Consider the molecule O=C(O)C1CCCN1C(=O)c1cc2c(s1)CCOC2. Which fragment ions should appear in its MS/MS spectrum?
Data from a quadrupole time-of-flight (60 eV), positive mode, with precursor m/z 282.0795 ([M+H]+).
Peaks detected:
65.038 / 10; 68.980 / 8; 82.994 / 4; 109.011 / 87; 111.006 / 7; 137.006 / 100; 139.002 / 3; 167.016 / 6
Collision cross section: 161.1
